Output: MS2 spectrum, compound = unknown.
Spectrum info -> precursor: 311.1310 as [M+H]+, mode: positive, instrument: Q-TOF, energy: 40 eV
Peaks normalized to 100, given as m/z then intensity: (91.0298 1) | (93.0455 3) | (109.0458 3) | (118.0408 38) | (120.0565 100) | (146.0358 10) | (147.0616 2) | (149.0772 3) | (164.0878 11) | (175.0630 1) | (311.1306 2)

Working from [M+H]+: M = 311.1310 - 1.0073 = 310.1237 Da.
Of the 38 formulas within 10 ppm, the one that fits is C17H15FN4O (+2.4 ppm, RDBE 12).
Which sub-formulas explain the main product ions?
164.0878 C10H11FN+, loss of C7H5N3O
149.0772 C10H10F+, loss of C7H6N4O
146.0358 C7H4N3O+, loss of C10H12FN
Identified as O=C(c1nccn2ccnc12)N1CCC(c2ccccc2F)C1 (molecular formula C17H15FN4O).
